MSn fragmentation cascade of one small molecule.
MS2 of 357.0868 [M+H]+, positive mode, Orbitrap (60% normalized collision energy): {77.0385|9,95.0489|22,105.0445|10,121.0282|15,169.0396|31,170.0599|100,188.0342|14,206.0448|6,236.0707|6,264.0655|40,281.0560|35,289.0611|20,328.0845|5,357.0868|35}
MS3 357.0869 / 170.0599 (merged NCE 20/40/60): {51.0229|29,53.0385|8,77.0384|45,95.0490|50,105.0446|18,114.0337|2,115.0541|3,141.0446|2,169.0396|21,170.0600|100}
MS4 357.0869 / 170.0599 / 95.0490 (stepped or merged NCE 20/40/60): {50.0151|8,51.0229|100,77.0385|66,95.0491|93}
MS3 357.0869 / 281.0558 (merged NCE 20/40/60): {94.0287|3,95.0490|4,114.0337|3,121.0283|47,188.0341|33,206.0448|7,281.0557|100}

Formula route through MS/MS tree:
C21H13N2O4+, minus C6H4 gives C15H9N2O4+
{"formula": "C21H12N2O4", "smiles": "O=c1c2ccccc2oc2nc(-c3ccco3)n(-c3ccccc3)c(=O)c12"}
